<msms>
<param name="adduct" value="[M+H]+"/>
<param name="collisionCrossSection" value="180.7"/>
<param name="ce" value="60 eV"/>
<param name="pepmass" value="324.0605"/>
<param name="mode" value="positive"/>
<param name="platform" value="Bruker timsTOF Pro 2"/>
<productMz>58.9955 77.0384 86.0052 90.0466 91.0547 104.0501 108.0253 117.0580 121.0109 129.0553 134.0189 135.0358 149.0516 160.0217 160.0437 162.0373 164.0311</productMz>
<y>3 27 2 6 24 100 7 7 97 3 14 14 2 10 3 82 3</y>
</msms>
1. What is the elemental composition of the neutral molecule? C17H10FN3OS
2. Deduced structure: N#Cc1cc(F)ccc1NC(=O)c1cnc(-c2ccccc2)s1
